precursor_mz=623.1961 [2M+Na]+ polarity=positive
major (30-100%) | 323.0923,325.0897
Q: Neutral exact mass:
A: 300.1029
Q: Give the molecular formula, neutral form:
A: C17H17ClN2O
Q: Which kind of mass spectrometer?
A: Bruker timsTOF Pro 2
Q: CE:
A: 40 eV
Q: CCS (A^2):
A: 232.0
